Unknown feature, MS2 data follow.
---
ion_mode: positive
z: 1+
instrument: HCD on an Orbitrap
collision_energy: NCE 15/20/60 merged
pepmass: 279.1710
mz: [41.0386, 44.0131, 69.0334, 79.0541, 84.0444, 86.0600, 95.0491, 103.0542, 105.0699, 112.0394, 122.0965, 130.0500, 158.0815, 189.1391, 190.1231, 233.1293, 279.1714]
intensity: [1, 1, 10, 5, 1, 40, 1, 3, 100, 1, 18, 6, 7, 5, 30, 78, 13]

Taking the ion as [M+H]+, the neutral mass is 279.1710 - 1.0073 = 278.1637 Da.
Within 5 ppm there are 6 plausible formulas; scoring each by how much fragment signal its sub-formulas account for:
C8H22N8OS 0.0 ppm, 53%
C12H23FN2O4 -1.7 ppm, 47%
C15H22N2O3 +2.4 ppm, 100%
C13H24F2N2S +3.2 ppm, 12%
C13H27O4P -3.5 ppm, 4%
C8H22N8OS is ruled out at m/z 190.1231, a fragment that C15H22N2O3 explains as C12H16NO+.
Fragment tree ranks C15H22N2O3 first (+2.4 ppm, RDBE 6).
Proposed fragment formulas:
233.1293 C13H17N2O2+, loss of ethanol (C2H6O)
190.1231 C12H16NO+, loss of C3H7NO2
158.0815 C7H12NO3+, loss of C8H11N
130.0500 C5H8NO3+, loss of C10H15N
122.0965 C8H12N+, loss of C7H11NO3
105.0699 C8H9+, loss of C7H14N2O3
86.0600 C4H8NO+, loss of C11H15NO2
79.0541 C6H7+, loss of C9H16N2O3
69.0334 C4H5O+, loss of C11H18N2O2
Matched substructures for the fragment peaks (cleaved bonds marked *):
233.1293 *C(=O)NCCCC(=O)NCCc1ccccc1
190.1231 *CCCC(=O)NCCc1ccccc1
158.0815 *C(=O)CCCNC(=O)OCC
130.0500 *OC(=O)NCCCC(*)=O
It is santacruzamate A, C15H22N2O3; SMILES string CCOC(=O)NCCCC(=O)NCCc1ccccc1.
What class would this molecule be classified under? Carboxylic acids and derivatives / Amino acids, peptides, and analogues
